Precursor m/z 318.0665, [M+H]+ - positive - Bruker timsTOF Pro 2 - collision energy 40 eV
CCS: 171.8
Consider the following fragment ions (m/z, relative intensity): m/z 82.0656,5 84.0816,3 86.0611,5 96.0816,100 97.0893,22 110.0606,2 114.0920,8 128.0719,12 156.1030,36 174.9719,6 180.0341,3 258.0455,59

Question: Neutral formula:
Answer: C14H17Cl2NO3
Question: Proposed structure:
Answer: O=C(O)CCN1CCCC(Oc2ccc(Cl)c(Cl)c2)C1
Question: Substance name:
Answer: 3-[3-(3,4-dichlorophenoxy)piperidin-1-yl]propanoic acid
